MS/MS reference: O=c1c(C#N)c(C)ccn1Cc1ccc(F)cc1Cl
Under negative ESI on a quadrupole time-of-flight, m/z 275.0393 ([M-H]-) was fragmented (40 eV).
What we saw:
132.0325/100  105.0228/6  104.0369/3  89.0154/9
